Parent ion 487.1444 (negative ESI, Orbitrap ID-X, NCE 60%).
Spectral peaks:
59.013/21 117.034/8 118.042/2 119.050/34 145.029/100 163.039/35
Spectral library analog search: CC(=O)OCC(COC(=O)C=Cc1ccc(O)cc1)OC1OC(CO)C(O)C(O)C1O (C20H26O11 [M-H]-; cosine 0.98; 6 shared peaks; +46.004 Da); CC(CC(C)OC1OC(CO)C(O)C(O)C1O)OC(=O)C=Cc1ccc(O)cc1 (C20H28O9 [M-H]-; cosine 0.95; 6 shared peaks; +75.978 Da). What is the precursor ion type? [M+HCOO]-. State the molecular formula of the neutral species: C20H26O11. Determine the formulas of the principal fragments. 163.039 C9H7O3-, 145.029 C9H5O2-, 119.050 C8H7O-, 117.034 C8H5O-, 59.013 C2H3O2-. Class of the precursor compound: Lipids and lipid-like molecules / Glycerolipids. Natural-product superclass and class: Shikimates and Phenylpropanoids > Phenylpropanoids (C6-C3). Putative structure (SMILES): CC(=O)OCC(COC1OC(CO)C(O)C(O)C1O)OC(=O)C=Cc1ccc(O)cc1. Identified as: Regaloside I. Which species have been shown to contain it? Lilium auratum.
